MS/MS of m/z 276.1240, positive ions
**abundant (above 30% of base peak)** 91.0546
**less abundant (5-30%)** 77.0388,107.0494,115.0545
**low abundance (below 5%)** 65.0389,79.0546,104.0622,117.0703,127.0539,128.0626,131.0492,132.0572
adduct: [M+H]+
neutral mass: 275.1158
formula: C15H17NO4
fragments: 115.0545 C9H7+; 107.0494 C7H7O+; 91.0546 C7H7+; 77.0388 C6H5+; 65.0389 C5H5+
groups: carboxylic acid; amide; benzene ring
smiles: O1CC(C(C)NC(=O)C2(C(=O)O)CC2)c2ccccc21
instrument: Bruker timsTOF Pro 2
collision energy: 60 eV
ccs: 157.9
